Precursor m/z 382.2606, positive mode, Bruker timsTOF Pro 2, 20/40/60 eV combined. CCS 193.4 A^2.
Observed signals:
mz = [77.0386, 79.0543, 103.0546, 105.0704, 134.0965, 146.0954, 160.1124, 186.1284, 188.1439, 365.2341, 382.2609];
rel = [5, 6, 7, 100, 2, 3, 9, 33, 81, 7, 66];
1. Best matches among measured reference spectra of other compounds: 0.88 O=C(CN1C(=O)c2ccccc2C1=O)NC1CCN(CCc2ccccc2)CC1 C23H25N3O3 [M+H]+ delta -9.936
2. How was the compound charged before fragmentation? [M+H]+
3. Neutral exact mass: 381.2529
4. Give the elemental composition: C22H31N5O
5. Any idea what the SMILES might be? Cn1cc(C2NC(=O)CCC2NC2CCN(CCc3ccccc3)CC2)cn1
